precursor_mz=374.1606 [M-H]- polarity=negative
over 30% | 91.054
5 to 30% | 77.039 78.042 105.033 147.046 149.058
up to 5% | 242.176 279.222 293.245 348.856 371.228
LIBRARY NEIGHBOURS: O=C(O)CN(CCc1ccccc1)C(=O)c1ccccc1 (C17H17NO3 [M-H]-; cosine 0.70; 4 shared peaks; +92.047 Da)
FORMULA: C20H25NO6
PRECURSOR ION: C20H24NO6-
FRAGMENTS: 147.046 C9H7O2-; 105.033 C7H5O-; 91.054 C7H7-; 77.039 C6H5-
SMILES: O=C(O)CCN(C(=O)C1CC1c1ccc2c(c1)OCCO2)C1CCOCC1
INSTRUMENT: Bruker timsTOF Pro 2
COLLISION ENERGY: 60 eV
CCS: 205.9
